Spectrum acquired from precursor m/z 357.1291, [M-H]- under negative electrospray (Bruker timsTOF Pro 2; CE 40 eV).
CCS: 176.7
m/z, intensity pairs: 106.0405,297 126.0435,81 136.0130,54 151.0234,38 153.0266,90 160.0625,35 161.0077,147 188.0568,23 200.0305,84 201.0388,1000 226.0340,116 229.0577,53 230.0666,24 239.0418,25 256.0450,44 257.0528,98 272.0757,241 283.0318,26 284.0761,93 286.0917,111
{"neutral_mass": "358.1365", "precursor_ion": "C14H16F3N6O2-", "fragments": "286.0917 C11H11F3N5O-, 284.0761 C11H9F3N5O-, 256.0450 C9H5F3N5O-, 226.0340 C8H3F3N5-, 201.0388 C7H4F3N4-", "formula": "C14H17F3N6O2", "rdbe": "8", "groups": "amide, pyrimidine, trifluoromethyl", "smiles": "c1(C)cc(C(=O)N(CC)CC(=O)NCC)n2nc(C(F)(F)F)nc2n1"}
